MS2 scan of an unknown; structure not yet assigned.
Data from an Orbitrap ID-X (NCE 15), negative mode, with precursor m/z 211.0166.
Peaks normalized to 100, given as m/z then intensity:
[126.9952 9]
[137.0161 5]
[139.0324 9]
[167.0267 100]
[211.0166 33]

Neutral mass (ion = [M-H]-): 211.0166 + 1.0073 = 212.0239 Da.
Mass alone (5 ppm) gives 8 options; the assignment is C10H9ClO3, error -0.7 ppm, RDBE 6.
Peak-by-peak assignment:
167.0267 C9H8ClO-, loss of carbon dioxide (CO2)
139.0324 C8H8Cl-, loss of C2O3
137.0161 C8H6Cl-, loss of C2H2O3
Observed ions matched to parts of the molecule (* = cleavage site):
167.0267 *CC1OCc2cc(Cl)ccc21
The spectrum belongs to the C10H9ClO3 compound O=C(O)CC1OCc2cc(Cl)ccc21.
